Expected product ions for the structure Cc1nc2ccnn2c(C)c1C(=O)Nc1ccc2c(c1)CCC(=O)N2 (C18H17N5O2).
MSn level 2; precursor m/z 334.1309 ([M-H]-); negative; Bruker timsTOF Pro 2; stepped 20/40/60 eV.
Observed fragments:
n	m/z (Th)	Intensity
1	334.131	100
2	187.051	67
3	185.036	3
4	159.057	3
5	146.072	59
6	118.066	5
7	103.043	5
8	65.015	4
Collision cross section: 186.1
